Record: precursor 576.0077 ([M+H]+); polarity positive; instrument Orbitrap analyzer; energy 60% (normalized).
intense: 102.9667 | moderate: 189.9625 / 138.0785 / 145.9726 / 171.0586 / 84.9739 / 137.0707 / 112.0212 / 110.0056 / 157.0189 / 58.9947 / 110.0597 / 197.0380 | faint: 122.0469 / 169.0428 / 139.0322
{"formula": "C17H17N7O8S4", "class": "Lactams / Beta lactams", "smiles": "COC1(NC(=O)C2SC(=C(C(N)=O)C(=O)O)S2)C(=O)N2C(C(=O)O)=C(CSc3nnnn3C)CSC21", "name": "cefotetan"}
